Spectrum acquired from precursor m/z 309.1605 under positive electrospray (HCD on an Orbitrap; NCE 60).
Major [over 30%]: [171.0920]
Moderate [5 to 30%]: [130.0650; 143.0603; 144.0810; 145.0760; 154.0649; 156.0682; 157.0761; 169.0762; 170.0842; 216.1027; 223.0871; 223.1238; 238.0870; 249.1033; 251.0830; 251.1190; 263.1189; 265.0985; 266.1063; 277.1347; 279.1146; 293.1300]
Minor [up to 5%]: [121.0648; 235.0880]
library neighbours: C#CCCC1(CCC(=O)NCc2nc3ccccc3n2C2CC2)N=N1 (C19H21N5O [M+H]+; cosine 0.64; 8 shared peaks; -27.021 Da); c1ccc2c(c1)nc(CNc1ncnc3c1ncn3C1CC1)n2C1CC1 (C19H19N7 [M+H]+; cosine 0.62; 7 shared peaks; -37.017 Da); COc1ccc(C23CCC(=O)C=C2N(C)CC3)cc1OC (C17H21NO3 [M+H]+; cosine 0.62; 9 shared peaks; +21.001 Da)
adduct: [M+H]+
neutral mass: 308.1525
candidate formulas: C14H23F3N2S (-0.6 ppm), C10H22FN6O2P (+2.1 ppm), C19H20N2O2 (+2.4 ppm), C18H25ClO2 (-3.5 ppm); 15 CHNOPSFCl formulas within 5 ppm
formula: C19H20N2O2
precursor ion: C19H21N2O2+
fragments: 293.1300 C18H17N2O2+, 251.1190 C16H15N2O+, 171.0920 C11H11N2+
class: Methoxybenzenes
smiles: COc1ccc(C=C2CCCN=C2c2cccnc2)c(OC)c1
name: Gts-21
